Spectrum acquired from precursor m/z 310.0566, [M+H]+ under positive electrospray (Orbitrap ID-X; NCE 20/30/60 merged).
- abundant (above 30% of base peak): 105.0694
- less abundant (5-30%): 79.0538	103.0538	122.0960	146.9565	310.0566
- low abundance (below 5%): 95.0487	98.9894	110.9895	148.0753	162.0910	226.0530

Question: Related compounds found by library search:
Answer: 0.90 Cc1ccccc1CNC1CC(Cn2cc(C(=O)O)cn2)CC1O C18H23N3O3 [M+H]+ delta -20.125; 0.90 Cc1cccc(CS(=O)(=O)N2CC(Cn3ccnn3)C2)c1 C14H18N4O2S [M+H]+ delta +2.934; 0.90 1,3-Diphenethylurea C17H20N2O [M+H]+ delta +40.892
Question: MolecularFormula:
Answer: C14H15NO3S2
Question: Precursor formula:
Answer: C14H16NO3S2+
Question: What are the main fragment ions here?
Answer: 105.0694 C8H9+, 103.0538 C8H7+, 79.0538 C6H7+
Question: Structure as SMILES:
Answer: C(CNC(=O)CS(=O)(=O)c1cccs1)c1ccccc1
